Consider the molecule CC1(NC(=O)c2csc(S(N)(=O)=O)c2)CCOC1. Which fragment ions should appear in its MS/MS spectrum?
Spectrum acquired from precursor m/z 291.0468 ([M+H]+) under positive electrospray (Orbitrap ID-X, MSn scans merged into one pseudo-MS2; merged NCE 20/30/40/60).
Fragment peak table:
[43.018,0.14] "C2H3O+",[44.013,0.04] "CH2NO+",[54.034,0.37] "C3H4N+",[70.995,0.04],[81.987,0.07] "C4H2S+",[85.010,0.04] "C4H5S+",[85.064,0.30] "C5H9O+",[91.054,0.05],[98.006,0.12] "C4H4NS+",[109.982,0.07] "C5H2OS+",[146.957,0.08] "C4H3O2S2+",[189.926,0.07],[189.963,1.00] "C5H4NO3S2+",[206.989,0.20] "C5H7N2O3S2+",[291.047,0.55] "C10H15N2O4S2+"
